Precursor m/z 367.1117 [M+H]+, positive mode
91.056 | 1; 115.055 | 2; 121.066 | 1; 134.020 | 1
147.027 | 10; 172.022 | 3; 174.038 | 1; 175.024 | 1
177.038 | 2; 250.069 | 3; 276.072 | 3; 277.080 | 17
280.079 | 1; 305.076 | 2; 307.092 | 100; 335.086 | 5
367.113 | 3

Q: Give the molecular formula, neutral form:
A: C20H18N2O3S
Q: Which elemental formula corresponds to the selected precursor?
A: C20H19N2O3S+
Q: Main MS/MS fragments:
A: 335.086 C19H15N2O2S+; 307.092 C18H15N2OS+; 277.080 C17H13N2S+
Q: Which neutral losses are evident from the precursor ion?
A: CH4O (methanol) to 335.086
Q: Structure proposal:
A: COC(C(=O)Nc1nc(-c2ccc3c(c2)COC3)cs1)c1ccccc1
Q: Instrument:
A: Bruker timsTOF Pro 2
Q: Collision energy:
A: 20/40/60 eV combined
Q: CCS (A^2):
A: 194.7
